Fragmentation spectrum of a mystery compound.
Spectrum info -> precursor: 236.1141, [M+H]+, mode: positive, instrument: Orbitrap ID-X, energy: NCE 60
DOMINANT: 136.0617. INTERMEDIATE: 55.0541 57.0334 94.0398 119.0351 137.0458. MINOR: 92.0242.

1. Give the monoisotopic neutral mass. 235.1069
2. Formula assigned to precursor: C10H14N5O2+
3. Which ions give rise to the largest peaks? 136.0617 C5H6N5+; 119.0351 C5H3N4+; 57.0334 C3H5O+; 55.0541 C4H7+
4. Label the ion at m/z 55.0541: C4H7+
5. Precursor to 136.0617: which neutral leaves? C5H8O2
6. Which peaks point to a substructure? 136.0617 = protonated adenine
7. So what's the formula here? C10H13N5O2
8. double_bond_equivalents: 7
9. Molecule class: Nucleosides, nucleotides, and analogues > Purine nucleosides > Purine 2,3-dideoxyribonucleosides
10. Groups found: alcohol; aniline nitrogen; imidazole; pyrimidine
11. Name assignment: 2',3'-Dideoxyadenosine
12. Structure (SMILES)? C1CC(n2cnc3c(N)ncnc32)OC1CO
